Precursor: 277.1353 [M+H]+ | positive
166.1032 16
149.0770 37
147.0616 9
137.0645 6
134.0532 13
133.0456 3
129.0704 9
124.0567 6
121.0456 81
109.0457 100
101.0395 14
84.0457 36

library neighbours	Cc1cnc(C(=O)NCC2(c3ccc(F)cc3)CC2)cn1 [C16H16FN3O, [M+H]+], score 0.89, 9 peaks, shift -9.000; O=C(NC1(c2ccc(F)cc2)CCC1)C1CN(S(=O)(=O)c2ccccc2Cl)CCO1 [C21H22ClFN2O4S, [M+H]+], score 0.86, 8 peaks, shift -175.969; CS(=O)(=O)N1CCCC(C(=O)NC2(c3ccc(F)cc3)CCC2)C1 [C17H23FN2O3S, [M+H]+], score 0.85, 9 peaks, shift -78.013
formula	C15H17FN2O2
fragments	149.0770 C10H10F+; 121.0456 C8H6F+; 109.0457 C7H6F+
smiles	O=C1CCC(C(=O)NCC2(c3ccc(F)cc3)CC2)N1
instrument	Bruker timsTOF Pro 2
collision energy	40 eV
ccs	161.6
